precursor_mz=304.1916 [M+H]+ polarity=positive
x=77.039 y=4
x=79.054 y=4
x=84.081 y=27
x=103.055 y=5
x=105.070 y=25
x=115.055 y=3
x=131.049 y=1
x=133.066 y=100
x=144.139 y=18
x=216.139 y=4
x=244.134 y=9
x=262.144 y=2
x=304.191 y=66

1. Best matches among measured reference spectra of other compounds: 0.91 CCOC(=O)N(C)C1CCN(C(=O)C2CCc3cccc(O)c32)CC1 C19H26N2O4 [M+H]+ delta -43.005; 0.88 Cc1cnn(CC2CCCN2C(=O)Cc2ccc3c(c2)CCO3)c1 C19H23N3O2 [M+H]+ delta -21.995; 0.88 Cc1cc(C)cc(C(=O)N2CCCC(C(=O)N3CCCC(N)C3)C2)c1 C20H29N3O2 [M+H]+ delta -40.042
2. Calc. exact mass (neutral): 303.1834
3. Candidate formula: C18H25NO3
4. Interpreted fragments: 133.066 C9H9O+; 105.070 C8H9+; 84.081 C5H10N+
5. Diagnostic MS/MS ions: 84.081 = tetrahydropyridinium (piperidine type), 77.039 = phenyl
6. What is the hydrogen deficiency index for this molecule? 7
7. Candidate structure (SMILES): C1(OC(C)C)CCN(C(=O)C2CCc3cccc(O)c32)CC1
8. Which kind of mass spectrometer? Bruker timsTOF Pro 2
9. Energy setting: 20/40/60 eV combined
10. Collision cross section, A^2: 173.6
